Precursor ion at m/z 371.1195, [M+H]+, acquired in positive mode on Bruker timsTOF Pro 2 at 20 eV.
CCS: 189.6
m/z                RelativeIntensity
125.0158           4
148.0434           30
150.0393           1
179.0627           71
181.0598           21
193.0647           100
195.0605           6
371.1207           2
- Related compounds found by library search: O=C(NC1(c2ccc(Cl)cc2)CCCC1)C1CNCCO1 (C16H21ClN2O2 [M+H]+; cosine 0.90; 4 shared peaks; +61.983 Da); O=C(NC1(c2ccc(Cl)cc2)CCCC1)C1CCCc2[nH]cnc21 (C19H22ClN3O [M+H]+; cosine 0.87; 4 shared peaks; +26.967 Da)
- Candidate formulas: C17H20ClF5O (-0.2 ppm), C17H23ClN2O3S (+1.2 ppm), C18H21F2O4P (-6.3 ppm), C19H11FN8 (+8.5 ppm), C17H22O7S (+9.7 ppm); 128 CHNOPSFCl formulas within 10 ppm
- Elemental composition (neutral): C17H23ClN2O3S
- What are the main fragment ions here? 179.0627 C11H12Cl+; 148.0434 C5H10NO2S+; 125.0158 C7H6Cl+
- What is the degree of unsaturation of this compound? 7
- Structure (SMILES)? O=C(CN1CCS(=O)(=O)CC1)NC1(c2cccc(Cl)c2)CCCC1
